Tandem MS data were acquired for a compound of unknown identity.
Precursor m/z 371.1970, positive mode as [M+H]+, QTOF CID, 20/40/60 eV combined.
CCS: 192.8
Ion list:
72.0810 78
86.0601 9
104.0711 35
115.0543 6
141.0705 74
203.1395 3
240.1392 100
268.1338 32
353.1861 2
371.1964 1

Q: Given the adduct [M+H]+, what is the neutral mass? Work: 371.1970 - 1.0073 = 370.1897 Da.
With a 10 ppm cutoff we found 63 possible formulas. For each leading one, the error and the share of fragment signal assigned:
C14H26N8O2S -0.6 ppm, 100%
C12H28FN6O4P +1.0 ppm, 98%
C21H26N2O4 +1.3 ppm, 100%
C15H27N6O3P +4.0 ppm, 100%
C14H23FN8O3 +5.4 ppm, 100%
Tie-break: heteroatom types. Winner C21H26N2O4 (+1.3 ppm, RDBE 10); runner-up C14H26N8O2S needs more element kinds.
The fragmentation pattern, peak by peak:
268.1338 C17H18NO2+, loss of C4H9NO2
240.1392 C16H18NO+, loss of C5H9NO3
203.1395 C9H19N2O3+, loss of C12H8O
141.0705 C11H9+, loss of C10H18N2O4
104.0711 C4H10NO2+, loss of C17H17NO2
86.0601 C4H8NO+, loss of C17H19NO3
72.0810 C4H10N+, loss of C17H17NO4; valine immonium
Our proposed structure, CC(CNC(=O)C(NC(=O)Cc1ccc2ccccc2c1)C(C)C)C(=O)O, matches the formula C21H26N2O4.
